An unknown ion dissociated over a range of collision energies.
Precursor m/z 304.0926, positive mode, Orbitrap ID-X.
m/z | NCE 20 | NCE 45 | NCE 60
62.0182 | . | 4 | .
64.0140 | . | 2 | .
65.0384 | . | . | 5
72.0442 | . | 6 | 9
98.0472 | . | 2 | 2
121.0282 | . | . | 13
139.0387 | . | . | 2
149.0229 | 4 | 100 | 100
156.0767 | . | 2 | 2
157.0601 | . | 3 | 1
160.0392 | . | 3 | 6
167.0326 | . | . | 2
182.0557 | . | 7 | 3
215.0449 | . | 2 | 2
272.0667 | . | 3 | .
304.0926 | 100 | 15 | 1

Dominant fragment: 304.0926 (C14H14N3O5+) at low energy, 149.0229 (C8H5O3+) at high energy.
Adduct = [M+H]+
Fragments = 149.0229 C8H5O3+, 121.0282 C7H5O2+
Formula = C14H13N3O5
Smiles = COc1ncc(NC(=O)c2ccc3c(c2)OCO3)c(OC)n1
